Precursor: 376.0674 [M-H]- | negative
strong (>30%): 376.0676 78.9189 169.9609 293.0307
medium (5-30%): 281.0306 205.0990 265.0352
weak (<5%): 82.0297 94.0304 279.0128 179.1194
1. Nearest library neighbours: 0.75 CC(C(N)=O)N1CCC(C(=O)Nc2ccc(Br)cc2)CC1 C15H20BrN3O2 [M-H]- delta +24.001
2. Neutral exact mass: 377.0739
3. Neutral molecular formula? C17H20BrN3O2
4. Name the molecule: N-(4-bromophenyl)-1-{[(prop-2-yn-1-yl)carbamoyl]methyl}piperidine-4-carboxamide
5. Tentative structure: O=C(CN1CCC(C(=O)Nc2ccc(Br)cc2)CC1)NCC#C
6. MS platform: Bruker timsTOF Pro 2
7. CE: 20/40/60 eV combined
8. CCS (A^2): 189.6
